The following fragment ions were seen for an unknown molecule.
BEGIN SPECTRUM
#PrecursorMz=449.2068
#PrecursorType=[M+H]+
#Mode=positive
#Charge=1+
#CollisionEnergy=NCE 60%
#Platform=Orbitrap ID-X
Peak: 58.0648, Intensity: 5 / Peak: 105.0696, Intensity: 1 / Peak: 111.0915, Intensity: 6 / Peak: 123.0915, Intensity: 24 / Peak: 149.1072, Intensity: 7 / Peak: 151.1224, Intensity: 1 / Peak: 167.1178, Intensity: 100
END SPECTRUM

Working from [M+H]+: M = 449.2068 - 1.0073 = 448.1995 Da.
Considering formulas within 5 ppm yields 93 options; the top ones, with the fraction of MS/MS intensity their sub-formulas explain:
C16H26F2N8O5 +0.2 ppm, 100%
C26H28N2O5 -0.7 ppm, 100%
C18H32N4O7S +0.8 ppm, 100%
Candidate C26H28N2O5 preferred (-0.7 ppm, RDBE 14); candidates such as C16H26F2N8O5 achieve the same coverage only with more heteroatom kinds.
The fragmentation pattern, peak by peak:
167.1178 C9H15N2O+, loss of C17H14O4
149.1072 C9H13N2+, loss of C17H16O5
123.0915 C7H11N2+, loss of C19H18O5
111.0915 C6H11N2+, loss of C20H18O5
So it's Cc1cc(C)cc(Oc2coc3cc(OCC(O)Cn4nc(C)c(C)c4C)ccc3c2=O)c1, which fits C26H28N2O5.
